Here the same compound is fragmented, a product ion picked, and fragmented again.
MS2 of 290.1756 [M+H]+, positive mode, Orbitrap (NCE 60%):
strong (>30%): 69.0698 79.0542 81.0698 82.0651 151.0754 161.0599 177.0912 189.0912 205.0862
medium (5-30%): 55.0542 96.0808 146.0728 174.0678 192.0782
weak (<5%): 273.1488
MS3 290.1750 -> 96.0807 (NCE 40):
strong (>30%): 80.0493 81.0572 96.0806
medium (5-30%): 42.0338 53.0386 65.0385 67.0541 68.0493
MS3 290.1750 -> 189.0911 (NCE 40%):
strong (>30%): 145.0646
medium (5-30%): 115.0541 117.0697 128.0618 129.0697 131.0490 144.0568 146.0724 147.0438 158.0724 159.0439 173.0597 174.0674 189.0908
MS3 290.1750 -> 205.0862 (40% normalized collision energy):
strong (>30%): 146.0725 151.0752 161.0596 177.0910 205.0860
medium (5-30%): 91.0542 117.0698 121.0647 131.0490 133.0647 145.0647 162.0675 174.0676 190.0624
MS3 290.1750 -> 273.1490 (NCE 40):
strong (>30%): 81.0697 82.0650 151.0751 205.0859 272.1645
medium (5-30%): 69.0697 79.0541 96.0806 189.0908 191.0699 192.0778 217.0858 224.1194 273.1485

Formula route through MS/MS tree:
C17H24NO3+ -(C11H14O3)-> C6H10N+
C17H24NO3+ -(C5H11NO)-> C12H13O2+
C17H24NO3+ -(C5H11N)-> C12H13O3+
C17H24NO3+ -(H3N)-> C17H21O3+
Which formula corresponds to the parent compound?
C17H23NO3
Q: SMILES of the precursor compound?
C1(CC2Cc3cc(OC)c(OC)cc3C2=O)CCNCC1
